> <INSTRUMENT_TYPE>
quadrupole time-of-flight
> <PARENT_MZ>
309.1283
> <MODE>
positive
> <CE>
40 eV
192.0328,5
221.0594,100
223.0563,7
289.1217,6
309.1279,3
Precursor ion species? [M+H]+. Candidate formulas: C10H15F3N6O2 (+0.5 ppm), C15H18ClFN4 (+2.0 ppm), C17H18F2O3 (-4.5 ppm), C9H21N6O2PS (+8.4 ppm); 39 CHNOPSFCl formulas within 10 ppm. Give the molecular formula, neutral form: C15H18ClFN4. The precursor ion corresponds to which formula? C15H19ClFN4+. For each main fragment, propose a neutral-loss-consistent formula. 289.1217 C15H18ClN4+; 221.0594 C10H10ClN4+; 192.0328 C9H7ClN3+. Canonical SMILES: Cn1c(-c2ccccc2Cl)nnc1N1CCC(C)(F)CC1.
